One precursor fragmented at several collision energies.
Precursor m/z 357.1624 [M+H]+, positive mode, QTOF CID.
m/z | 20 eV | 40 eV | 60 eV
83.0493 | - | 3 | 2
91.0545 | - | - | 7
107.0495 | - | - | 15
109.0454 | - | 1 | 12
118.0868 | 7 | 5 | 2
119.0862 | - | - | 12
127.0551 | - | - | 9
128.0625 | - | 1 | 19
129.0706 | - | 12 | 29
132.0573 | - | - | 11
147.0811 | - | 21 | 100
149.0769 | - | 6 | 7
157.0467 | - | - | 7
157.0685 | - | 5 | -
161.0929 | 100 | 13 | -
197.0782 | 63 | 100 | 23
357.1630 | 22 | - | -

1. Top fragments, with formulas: 197.0782 C11H11F2O+, 161.0929 C6H13N2O3+, 132.0573 C9H8O+, 128.0625 C10H8+, 107.0495 C7H7O+
2. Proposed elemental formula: C17H22F2N2O4
3. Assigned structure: O=C(NCC1(CO)COC1)NC1CCCc2cc(OC(F)F)ccc21
